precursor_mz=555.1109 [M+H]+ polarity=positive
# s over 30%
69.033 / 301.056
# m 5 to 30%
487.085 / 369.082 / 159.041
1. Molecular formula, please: C27H18F4N4O3S
2. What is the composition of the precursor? C27H19F4N4O3S+
3. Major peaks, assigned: 487.085 C23H15F4N4O2S+; 301.056 C14H10FN4OS+; 159.041 C8H6F3+; 69.033 C4H5O+
4. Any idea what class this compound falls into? Organic oxygen compounds > Organooxygen compounds > Ethers
5. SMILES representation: N#Cc1c(Oc2ccc(F)c(NC(=O)Cc3cccc(C(F)(F)F)c3)c2)ccc2nc(NC(=O)C3CC3)sc12
6. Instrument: Orbitrap ID-X
7. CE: 30% (normalized)
